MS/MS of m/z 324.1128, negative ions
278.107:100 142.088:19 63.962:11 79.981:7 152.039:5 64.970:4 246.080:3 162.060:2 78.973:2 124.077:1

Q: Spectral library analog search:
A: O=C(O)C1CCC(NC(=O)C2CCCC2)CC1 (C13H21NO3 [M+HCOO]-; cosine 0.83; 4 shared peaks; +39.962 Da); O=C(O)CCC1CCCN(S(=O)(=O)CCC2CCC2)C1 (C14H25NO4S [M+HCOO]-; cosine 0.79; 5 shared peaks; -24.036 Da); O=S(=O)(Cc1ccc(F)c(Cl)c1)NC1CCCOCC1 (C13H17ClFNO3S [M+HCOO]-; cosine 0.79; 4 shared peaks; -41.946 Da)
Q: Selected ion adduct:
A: [M+HCOO]-
Q: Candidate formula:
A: C11H21NO5S
Q: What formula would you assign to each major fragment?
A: 278.107 C11H20NO5S-; 142.088 C7H12NO2-; 63.962 O2S-
Q: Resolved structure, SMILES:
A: COCC(C)S(=O)(=O)NC1CCC(C(=O)O)CC1
Q: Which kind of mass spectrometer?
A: Orbitrap ID-X
Q: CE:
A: merged NCE 15/20/60
